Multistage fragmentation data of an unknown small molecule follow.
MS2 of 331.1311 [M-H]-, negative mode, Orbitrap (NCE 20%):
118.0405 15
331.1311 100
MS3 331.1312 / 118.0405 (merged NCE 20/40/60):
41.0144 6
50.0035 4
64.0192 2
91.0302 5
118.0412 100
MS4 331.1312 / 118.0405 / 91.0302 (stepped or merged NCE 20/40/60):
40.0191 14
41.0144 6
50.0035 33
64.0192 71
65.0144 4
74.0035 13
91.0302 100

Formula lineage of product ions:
C18H15N6O-, minus C12H11N3O gives C6H4N3-, minus CHN gives C5H3N2-
Formula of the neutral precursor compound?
C18H16N6O
Proposed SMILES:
Cc1cc(C)n(-c2ccc(NC(=O)c3[nH]nc4ncccc34)cc2)n1
